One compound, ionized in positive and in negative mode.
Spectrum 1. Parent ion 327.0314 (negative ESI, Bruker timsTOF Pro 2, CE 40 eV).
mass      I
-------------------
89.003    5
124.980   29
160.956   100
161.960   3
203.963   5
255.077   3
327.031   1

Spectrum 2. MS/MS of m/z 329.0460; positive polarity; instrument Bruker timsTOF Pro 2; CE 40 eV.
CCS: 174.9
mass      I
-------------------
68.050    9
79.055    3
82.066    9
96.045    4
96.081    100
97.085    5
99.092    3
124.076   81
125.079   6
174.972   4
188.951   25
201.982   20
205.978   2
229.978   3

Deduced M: 328.0387 from 327.0314 as [M-H]-, 328.0387 from 329.0460 as [M+H]+.
Neutral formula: C14H14Cl2N2O3
Product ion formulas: from the [M+H]+ precursor, 201.982 C8H6Cl2NO+; 188.951 C7H3Cl2O2+; 124.076 C7H10NO+; 96.081 C6H10N+; 68.050 C4H6N+
Annotated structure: c1c(Cl)cc(O)c(C(=O)NC2CC(=O)N(C3CC3)C2)c1Cl
